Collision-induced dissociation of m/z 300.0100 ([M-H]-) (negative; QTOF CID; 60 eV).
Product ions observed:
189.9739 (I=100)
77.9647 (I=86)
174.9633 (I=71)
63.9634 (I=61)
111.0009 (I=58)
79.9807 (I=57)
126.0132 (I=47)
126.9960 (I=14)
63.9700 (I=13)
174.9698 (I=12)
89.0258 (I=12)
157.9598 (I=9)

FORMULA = C12H12ClNO4S
SMILES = O=C(O)c1ccc(Cl)cc1S(=O)(=O)NC1C=CCC1
